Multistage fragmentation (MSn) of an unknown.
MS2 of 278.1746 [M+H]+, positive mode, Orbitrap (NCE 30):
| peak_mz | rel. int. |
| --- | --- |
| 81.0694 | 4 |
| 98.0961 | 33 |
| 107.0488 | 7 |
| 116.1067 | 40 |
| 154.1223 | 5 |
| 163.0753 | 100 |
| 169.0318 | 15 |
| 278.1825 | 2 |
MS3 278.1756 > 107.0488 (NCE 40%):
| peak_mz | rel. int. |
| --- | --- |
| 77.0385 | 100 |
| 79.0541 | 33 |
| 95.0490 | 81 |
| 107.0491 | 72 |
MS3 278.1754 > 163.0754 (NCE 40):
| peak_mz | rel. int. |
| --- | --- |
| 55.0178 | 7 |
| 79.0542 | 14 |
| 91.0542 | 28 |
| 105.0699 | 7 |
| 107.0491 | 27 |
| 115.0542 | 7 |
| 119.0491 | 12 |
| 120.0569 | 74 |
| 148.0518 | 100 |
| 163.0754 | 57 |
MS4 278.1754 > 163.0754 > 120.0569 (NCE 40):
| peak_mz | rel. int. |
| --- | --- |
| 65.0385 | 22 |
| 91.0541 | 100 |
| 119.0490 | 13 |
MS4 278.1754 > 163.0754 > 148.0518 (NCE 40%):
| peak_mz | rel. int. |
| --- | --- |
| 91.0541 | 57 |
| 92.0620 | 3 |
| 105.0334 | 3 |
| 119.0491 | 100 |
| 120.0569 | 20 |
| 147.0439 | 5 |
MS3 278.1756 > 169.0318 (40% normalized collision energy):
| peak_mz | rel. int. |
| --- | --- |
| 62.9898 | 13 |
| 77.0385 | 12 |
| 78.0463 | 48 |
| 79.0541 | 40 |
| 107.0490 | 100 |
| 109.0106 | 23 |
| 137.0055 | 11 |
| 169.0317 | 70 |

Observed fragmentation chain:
C16H24NO3+ -(C9H17NO2)-> C7H7O+
C16H24NO3+ -(C6H13NO)-> C10H11O2+ -(C2H3O)-> C8H8O+
C16H24NO3+ -(C6H13NO)-> C10H11O2+ -(CH3)-> C9H8O2+
FORMULA	C16H23NO3
SMILES	CC(C)c1ccc(C(=O)NC2CCCCC2O)c(O)c1
